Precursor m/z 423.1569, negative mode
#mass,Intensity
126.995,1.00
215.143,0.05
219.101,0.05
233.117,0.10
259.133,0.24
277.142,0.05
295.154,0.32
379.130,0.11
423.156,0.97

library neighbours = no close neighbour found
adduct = [M-H]-
neutral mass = 424.1653
formula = C22H29ClO6
class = Lipids and lipid-like molecules > Fatty Acyls > Eicosanoids
groups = carboxylic acid; alcohol; benzene ring; aryl chloride
smiles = O=C(O)CCCC=CCC1C(O)CC(O)C1C=CC(O)COc1cccc(Cl)c1
name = cloprostenol
instrument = Orbitrap ID-X
collision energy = NCE 20%
